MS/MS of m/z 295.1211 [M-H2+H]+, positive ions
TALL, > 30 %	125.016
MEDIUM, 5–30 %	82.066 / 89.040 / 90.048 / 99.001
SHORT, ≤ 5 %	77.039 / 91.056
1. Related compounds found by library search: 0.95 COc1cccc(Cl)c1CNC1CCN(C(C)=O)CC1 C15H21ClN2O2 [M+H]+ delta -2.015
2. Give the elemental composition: C15H21ClN2O2
3. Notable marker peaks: 125.016 = chlorobenzyl; 91.056 = benzyl/tropylium
4. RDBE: 6
5. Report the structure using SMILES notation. COc1ccc(Cl)cc1CN(C)C(=O)C1(C)CCNC1
6. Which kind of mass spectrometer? Bruker timsTOF Pro 2
7. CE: 60 eV
8. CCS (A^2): 170.4
